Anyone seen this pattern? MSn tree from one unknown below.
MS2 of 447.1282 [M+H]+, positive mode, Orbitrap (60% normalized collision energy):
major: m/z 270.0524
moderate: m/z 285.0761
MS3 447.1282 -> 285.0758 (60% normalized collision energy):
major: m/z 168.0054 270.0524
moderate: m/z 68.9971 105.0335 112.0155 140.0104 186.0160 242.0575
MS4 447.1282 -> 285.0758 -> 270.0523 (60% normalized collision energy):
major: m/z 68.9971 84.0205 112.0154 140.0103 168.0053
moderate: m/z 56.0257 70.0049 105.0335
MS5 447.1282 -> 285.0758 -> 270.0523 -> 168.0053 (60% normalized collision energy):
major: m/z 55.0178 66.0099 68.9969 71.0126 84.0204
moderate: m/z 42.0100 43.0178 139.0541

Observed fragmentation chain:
C22H23O10+ -(C6H10O5)-> C16H13O5+ -(CH3)-> C15H10O5+
{"formula": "C22H22O10", "class": "Flavonoids", "smiles": "COc1c(OC2OC(CO)C(O)C(O)C2O)cc2oc(-c3ccccc3)cc(=O)c2c1O", "name": "Oroxylin 7-O-glucoside"}
